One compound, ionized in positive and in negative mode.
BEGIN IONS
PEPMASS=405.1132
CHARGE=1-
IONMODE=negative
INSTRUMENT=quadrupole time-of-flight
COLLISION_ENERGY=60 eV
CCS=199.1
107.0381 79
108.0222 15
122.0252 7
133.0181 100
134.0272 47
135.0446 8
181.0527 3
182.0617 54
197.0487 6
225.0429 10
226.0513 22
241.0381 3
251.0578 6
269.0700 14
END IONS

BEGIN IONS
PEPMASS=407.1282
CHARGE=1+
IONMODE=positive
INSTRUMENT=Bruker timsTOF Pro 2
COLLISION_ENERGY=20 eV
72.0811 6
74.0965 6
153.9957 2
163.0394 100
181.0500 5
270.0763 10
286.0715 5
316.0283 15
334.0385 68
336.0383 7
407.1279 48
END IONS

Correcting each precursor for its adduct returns 406.1205 from 405.1132 as [M-H]-, 406.1209 from 407.1282 as [M+H]+.
- Which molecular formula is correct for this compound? C19H22N2O6S
- Peak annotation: from the [M-H]- precursor, 226.0513 C13H8NO3-; 182.0617 C12H8NO-; 134.0272 C4H8NO2S-; 133.0181 C7H3NO2-; 107.0381 C6H5NO-
- Give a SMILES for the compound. CCN(CC)S(=O)(=O)c1ccc(O)c(NC(=O)c2cccc3c2OCCO3)c1
- Molecule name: N-[5-(diethylsulfamoyl)-2-hydroxyphenyl]-2,3-dihydro-1,4-benzodioxine-5-carboxamide
